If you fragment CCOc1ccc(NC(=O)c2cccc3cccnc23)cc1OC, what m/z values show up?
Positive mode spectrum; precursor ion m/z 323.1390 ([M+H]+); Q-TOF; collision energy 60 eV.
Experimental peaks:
77.0392,43 [C6H5+] 101.0392,163 [C8H5+]
128.0498,999 [C9H6N+] 155.0609,46 [C10H7N2+]
156.0447,211 [C10H6NO+] 205.0763,21
